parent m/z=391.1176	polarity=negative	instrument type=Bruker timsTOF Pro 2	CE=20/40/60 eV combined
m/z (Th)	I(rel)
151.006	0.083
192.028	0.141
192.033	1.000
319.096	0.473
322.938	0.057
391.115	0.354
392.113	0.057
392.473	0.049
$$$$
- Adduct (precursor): [M-H]-
- Candidate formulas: C18H21ClN4O4 (-0.7 ppm), C14H27F2O6PS (+3.8 ppm), C18H24Cl2F2N2O (+3.8 ppm), C19H17ClN8 (-4.1 ppm), C10H26Cl2N8O2S (-7.1 ppm); 161 CHNOPSFCl formulas within 10 ppm
- Molecular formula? C18H21ClN4O4
- The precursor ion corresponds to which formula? C18H20ClN4O4-
- Assigned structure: Cc1nc(C(=O)N(CCC(=O)O)C2CCOCC2)nn1-c1ccc(Cl)cc1
